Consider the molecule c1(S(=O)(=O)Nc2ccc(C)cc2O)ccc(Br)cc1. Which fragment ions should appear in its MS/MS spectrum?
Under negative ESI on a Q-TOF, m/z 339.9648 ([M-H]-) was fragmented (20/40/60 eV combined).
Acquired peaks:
78.920 36
154.949 27
218.912 100
339.964 4
Ion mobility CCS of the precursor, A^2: 166.1
